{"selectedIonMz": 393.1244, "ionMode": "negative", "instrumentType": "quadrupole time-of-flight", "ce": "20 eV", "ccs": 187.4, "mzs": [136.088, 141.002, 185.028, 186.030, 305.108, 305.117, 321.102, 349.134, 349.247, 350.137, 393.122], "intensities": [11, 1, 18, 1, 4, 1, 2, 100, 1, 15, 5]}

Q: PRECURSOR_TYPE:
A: [M-H]-
Q: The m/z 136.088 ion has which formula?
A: C7H10N3-
Q: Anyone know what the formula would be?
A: C17H22N4O5S
Q: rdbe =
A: 9
Q: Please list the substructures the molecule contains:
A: carboxylic acid, sulfonamide, benzene ring, piperidine
Q: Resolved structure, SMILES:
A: CCOc1ccc(S(=O)(=O)N2CCCC(c3nncn3C)C2)cc1C(=O)O
